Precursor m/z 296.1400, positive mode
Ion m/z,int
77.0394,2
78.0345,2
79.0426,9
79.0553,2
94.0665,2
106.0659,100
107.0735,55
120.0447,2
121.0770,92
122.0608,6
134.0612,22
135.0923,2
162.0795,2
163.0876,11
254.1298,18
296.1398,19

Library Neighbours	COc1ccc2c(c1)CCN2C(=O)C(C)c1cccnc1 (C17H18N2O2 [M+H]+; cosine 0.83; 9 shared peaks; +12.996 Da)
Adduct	[M+H]+
Neutral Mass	295.1321
Candidate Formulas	C10H17N9S (-0.1 ppm), C17H17N3O2 (+2.2 ppm), C9H18F5N3O2 (+2.7 ppm); 22 CHNOPSFCl formulas within 10 ppm
Formula	C17H17N3O2
Fragments	254.1298 C15H16N3O+; 163.0876 C9H11N2O+; 134.0612 C8H8NO+; 122.0608 C7H8NO+; 121.0770 C7H9N2+; 107.0735 C7H9N+; 106.0659 C7H8N+; 79.0426 C5H5N+
Groups	amide, lactam, benzene ring, pyridine
Smiles	CC(C(=O)Nc1ccc2c(c1)NC(=O)CC2)c1cccnc1
Instrument	Bruker timsTOF Pro 2
Collision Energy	40 eV
Ccs	183.2
